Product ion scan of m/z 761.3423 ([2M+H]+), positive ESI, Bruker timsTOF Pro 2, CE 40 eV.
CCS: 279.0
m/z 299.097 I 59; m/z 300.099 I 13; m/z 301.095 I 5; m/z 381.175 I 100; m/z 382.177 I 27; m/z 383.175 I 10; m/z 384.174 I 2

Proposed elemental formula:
C21H24N4OS
Annotate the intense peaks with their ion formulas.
381.175 C21H25N4OS+; 299.097 C15H15N4OS+
Annotation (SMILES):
COc1ccc(-c2nnc(SCc3cccnc3)n2C2CCCCC2)cc1
